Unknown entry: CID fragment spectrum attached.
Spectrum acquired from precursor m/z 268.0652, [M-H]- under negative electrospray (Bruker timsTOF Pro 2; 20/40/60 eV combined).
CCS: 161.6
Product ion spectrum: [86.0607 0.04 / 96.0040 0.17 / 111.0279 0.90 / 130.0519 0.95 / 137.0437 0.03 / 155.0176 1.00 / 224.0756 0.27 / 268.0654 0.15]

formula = C12H15NO4S
rdbe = 6
groups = carboxylic acid; amide; morpholine; thiophene
smiles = CC(C(=O)N1CCOCC1C(=O)O)c1cccs1
